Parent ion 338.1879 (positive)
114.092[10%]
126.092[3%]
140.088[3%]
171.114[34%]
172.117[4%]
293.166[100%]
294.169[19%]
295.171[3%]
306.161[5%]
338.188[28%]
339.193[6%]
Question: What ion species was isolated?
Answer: [M+H]+
Question: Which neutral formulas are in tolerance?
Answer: C17H24FN3O3 (+1.3 ppm), C12H25ClFN7O (+3.9 ppm), C25H23N (-7.2 ppm), C10H27N9S2 (-7.3 ppm); 28 CHNOPSFCl formulas within 10 ppm
Question: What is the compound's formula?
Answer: C17H24FN3O3
Question: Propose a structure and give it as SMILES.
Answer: COCC1(C(N)=O)CCCN1CC(=O)N(C)Cc1ccccc1F
Question: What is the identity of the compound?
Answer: 1-({[(2-fluorophenyl)methyl](methyl)carbamoyl}methyl)-2-(methoxymethyl)pyrrolidine-2-carboxamide
Question: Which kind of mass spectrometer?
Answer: Bruker timsTOF Pro 2
Question: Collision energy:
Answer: 20 eV
Question: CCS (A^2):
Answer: 176.9
